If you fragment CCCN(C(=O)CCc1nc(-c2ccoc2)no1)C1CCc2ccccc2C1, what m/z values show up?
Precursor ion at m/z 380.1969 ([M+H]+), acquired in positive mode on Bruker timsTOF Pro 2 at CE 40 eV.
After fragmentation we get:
ProductMz	131.0860	91.0550	142.0869	100.0402	129.0706	163.0510	116.0628	135.0560
intensity	999	156	144	94	50	50	36	33
